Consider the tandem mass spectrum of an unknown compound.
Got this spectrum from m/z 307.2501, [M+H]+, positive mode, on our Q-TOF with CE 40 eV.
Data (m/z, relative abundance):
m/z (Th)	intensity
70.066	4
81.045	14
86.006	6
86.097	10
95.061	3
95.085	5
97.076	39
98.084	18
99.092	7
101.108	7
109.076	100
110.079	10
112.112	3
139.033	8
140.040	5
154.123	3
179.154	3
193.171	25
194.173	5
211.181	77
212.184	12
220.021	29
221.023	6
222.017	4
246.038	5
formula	C17H30N4O
smiles	CCn1ccnc1CN1CCN(CC2(O)CCCCC2)CC1
